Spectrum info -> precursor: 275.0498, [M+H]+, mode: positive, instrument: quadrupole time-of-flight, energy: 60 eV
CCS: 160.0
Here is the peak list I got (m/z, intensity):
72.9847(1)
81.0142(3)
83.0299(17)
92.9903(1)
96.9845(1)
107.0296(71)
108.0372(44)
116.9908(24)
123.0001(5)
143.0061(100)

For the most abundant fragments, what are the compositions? 143.0061 C7H5ClF+, 123.0001 C7H4Cl+, 108.0372 C7H5F+, 107.0296 C7H4F+
Fragment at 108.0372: C7H5F+
Give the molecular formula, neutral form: C13H8ClFN4
What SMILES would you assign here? N#Cc1cnn2ccn(Cc3cc(F)ccc3Cl)c12
Substance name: 1-[(2-chloro-5-fluorophenyl)methyl]-1H-pyrazolo[1,5-a]imidazole-7-carbonitrile
